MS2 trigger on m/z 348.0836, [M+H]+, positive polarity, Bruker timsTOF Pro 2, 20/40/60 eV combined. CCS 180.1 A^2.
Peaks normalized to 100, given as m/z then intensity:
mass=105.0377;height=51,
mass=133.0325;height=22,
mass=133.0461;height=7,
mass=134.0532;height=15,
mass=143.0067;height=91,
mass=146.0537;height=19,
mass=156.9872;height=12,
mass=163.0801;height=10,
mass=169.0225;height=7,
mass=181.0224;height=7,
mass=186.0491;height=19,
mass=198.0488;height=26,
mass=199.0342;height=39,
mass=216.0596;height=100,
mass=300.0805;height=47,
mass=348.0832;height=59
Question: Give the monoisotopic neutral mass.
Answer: 347.0758
Question: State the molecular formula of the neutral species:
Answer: C15H19ClFNO3S
Question: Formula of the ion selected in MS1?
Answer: C15H20ClFNO3S+
Question: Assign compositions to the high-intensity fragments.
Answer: 300.0805 C14H16ClFNO3+; 216.0596 C10H12ClFNO+; 198.0488 C10H10ClFN+; 143.0067 C7H5ClF+; 105.0377 C4H9OS+
Question: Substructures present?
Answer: amide, alcohol, thioether, benzene ring, aryl fluoride, aryl chloride
Question: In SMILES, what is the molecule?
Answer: CSCCC(O)C(=O)NC1CCOC1c1ccc(Cl)c(F)c1
Question: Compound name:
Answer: rac-N-[(2R,3S)-2-(4-chloro-3-fluorophenyl)oxolan-3-yl]-2-hydroxy-4-(methylsulfanyl)butanamide
